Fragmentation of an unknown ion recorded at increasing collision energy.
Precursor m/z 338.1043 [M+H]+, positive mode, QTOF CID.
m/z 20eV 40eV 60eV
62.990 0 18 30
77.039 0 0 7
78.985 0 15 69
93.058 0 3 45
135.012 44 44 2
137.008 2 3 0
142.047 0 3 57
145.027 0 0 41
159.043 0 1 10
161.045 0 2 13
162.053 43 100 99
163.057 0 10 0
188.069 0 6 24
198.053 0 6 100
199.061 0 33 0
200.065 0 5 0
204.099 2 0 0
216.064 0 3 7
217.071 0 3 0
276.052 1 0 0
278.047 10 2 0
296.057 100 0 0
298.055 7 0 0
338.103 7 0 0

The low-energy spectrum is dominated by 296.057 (C11H13F3NO3S+), the high-energy spectrum by 198.053 (C10H7F3N+).
Chemical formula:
C14H18F3NO3S
Top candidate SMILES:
CC(C)N(C(=O)C(C)S(C)(=O)=O)c1cccc(C(F)(F)F)c1
